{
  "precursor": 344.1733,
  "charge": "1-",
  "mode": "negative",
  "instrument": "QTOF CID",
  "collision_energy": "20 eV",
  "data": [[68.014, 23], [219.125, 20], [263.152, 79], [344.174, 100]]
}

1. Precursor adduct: [M-H]-
2. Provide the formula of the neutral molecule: C17H23N5O3
3. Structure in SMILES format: CC1Cc2c(C(=O)N3CCN(Cc4ccon4)CC3)n[nH]c2C(C)O1
